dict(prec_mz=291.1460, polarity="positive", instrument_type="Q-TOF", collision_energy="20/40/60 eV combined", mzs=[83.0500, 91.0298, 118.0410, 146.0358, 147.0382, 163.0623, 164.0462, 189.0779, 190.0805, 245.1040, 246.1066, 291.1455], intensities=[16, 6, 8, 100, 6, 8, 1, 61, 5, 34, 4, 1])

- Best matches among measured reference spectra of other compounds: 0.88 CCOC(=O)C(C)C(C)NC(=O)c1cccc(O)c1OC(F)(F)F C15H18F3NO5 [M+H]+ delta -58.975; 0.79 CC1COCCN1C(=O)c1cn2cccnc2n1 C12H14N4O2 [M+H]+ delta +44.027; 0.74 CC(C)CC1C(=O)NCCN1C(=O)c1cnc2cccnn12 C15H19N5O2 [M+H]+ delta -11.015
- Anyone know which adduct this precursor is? [M+H]+
- Chemical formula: C14H18N4O3
- Fragment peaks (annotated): 245.1040 C12H13N4O2+; 189.0779 C9H9N4O+; 146.0358 C7H4N3O+; 118.0410 C6H4N3+; 83.0500 C5H7O+
- Assigned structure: c1cnc2cc(C(=O)NC(C)C(C)C(=O)OCC)nn2c1
